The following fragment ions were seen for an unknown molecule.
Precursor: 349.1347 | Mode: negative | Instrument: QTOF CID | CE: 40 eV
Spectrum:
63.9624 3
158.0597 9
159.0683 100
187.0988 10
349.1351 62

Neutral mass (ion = [M-H]-): 349.1347 + 1.0073 = 350.1420 Da.
formula_candidates=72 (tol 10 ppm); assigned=C16H22N4O3S; error=+2.0 ppm; rdbe=8
Explained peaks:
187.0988 C10H11N4-, loss of C6H10O3S
159.0683 C8H7N4-, loss of C8H14O3S
63.9624 O2S-, loss of C16H21N4O
Bond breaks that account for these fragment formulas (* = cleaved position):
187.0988 *Nc1ccccc1-c1nncn1CC
159.0683 *Nc1ccccc1-c1nncn1*
Compound: CCn1cnnc1-c1ccccc1NS(=O)(=O)CC1CCCCO1; Formula: C16H22N4O3S
